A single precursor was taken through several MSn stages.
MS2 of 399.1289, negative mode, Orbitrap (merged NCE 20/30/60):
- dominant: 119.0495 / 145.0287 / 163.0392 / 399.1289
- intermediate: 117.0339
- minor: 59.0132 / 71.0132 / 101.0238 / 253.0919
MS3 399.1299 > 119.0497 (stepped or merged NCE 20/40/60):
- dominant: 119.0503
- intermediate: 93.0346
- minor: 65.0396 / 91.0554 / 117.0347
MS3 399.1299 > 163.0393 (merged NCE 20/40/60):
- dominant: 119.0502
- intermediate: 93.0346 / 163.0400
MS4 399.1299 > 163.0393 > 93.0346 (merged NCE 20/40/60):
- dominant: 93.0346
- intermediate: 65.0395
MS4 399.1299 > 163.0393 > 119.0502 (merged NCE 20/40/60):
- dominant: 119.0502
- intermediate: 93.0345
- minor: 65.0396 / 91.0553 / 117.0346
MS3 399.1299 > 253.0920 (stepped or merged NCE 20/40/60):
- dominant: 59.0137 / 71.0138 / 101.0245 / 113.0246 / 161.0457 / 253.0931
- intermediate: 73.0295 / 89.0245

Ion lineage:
C18H23O10- -(C10H16O9)-> C8H7O-
C18H23O10- -(C9H16O7)-> C9H7O3- -(C3H2O2)-> C6H5O-
C18H23O10- -(C9H16O7)-> C9H7O3- -(CO2)-> C8H7O-
C18H23O10- -(C9H6O2)-> C9H17O8-
How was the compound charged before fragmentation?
[M-H]-
Empirical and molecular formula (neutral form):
C18H24O10
Write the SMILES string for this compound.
O=C(C=Cc1ccc(O)cc1)OCC(O)COC1OC(CO)C(O)C(O)C1O
Which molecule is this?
Regaloside A
Natural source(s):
Lilium brownii, Lilium auratum and others
